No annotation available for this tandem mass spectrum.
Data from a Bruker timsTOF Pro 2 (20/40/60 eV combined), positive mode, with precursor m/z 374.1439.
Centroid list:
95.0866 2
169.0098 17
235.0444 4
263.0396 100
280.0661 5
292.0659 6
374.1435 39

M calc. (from [M+H]+): 374.1439 - 1.0073 = 373.1366 Da
formula_candidates=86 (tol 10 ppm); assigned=C20H21ClFN3O; error=+2.4 ppm; rdbe=11
Key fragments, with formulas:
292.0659 C14H12ClFN3O+, loss of C6H10
280.0661 C13H12ClFN3O+, loss of C7H10
263.0396 C13H9ClFN2O+, loss of C7H13N
235.0444 C12H9ClFN2+, loss of C8H13NO
Bond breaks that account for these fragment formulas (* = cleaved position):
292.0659 *CN(*)C(=O)c1nn(-c2ccc(Cl)cc2F)c2c1CCC2
280.0661 *N(*)C(=O)c1nn(-c2ccc(Cl)cc2F)c2c1CCC2
263.0396 *C(=O)c1nn(-c2ccc(Cl)cc2F)c2c1CCC2
235.0444 *c1nn(-c2ccc(Cl)cc2F)c2c1CCC2
Record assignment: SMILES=O=C(c1nn(-c2ccc(Cl)cc2F)c2c1CCC2)N1CCCC1C1CC1; formula=C20H21ClFN3O
